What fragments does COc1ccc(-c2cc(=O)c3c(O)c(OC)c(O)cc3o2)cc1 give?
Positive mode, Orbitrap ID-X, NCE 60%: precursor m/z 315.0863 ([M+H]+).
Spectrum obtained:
Peak m/z | 56.026 | 68.997 | 84.021 | 99.008 | 112.016 | 127.003 | 132.057 | 133.065 | 135.044 | 140.010 | 168.005 | 174.068 | 186.016 | 229.050 | 254.057 | 257.045 | 272.068 | 285.040 | 299.055 | 300.063
Int. | 0.02 | 0.03 | 0.05 | 0.04 | 0.13 | 0.05 | 0.06 | 0.18 | 0.27 | 0.25 | 0.89 | 0.03 | 0.88 | 0.02 | 0.02 | 0.16 | 0.07 | 0.05 | 0.07 | 1.00
annotation | - | - | - | - | - | - | - | - | C8H7O2+ | - | - | - | - | - | C15H10O4+ | C14H9O5+ | C15H12O5+ | C15H9O6+ | C16H11O6+ | C16H12O6+
